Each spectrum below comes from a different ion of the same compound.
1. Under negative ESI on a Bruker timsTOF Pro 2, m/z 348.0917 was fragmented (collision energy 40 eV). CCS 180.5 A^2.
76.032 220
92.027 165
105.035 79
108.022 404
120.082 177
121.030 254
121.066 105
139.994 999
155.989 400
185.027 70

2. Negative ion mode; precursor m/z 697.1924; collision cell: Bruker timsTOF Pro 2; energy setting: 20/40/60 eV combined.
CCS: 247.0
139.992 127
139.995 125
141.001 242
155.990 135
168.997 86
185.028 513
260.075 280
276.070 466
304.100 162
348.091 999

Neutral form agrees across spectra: 349.0990 from 348.0917 as [M-H]-, 349.0998 from 697.1924 as [2M-H]-.
- Formula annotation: C17H19NO5S
- Which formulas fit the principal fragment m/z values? from the [2M-H]- precursor, 348.091 C17H18NO5S-, 276.070 C14H14NO3S-, 260.075 C14H14NO2S-, 185.028 C8H9O3S-, 141.001 C6H5O2S-
- Structure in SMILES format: CCOc1ccc(S(=O)(=O)N(C)c2ccc(C)cc2)cc1C(=O)O
